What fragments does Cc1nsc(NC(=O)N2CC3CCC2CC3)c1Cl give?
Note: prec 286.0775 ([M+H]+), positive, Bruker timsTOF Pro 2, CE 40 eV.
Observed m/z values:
67.0553 [7%](C5H7+) 77.0399 [4%](C6H5+) 81.0705 [9%](C6H9+) 84.0453 [2%] 91.0547 [4%](C7H7+) 93.0703 [22%](C7H9+) 94.0654 [6%](C6H8N+) 95.0859 [100%](C7H11+) 109.0651 [3%](C7H9O+) 110.0969 [20%](C7H12N+) 112.1124 [14%](C7H14N+) 120.0811 [5%](C8H10N+) 138.0917 [73%](C8H12NO+) 148.9937 [2%](C4H6ClN2S+) 174.9732 [40%](C5H4ClN2OS+) 286.0784 [6%](C12H17ClN3OS+)
